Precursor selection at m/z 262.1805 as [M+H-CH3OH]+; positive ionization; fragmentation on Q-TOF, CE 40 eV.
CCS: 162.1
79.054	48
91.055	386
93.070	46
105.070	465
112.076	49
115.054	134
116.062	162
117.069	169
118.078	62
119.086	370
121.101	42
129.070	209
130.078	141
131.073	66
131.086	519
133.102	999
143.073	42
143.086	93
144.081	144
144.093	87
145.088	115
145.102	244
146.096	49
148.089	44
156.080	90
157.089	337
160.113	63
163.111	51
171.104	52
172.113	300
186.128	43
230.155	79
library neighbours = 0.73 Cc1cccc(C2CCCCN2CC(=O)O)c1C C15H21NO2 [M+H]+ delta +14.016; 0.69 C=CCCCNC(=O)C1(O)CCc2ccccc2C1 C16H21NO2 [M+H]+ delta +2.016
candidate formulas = C10H27N7OS (-1.2 ppm), C17H27NO3 (+1.2 ppm), C14H28FNO4 (-2.7 ppm), C12H28ClN5O (+4.1 ppm), C10H24FN7O2 (+6.4 ppm); 9 CHNOPSFCl formulas within 10 ppm
formula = C17H27NO3
precursor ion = C16H24NO2+
diagnostic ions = 91.055 = benzyl/tropylium
groups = methoxy, tertiary amine, benzene ring, morpholine
smiles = COC(CN1CC(c2cc(C)ccc2C)OCC1C)OC
name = 4-(2,2-dimethoxyethyl)-2-(2,5-dimethylphenyl)-5-methylmorpholine
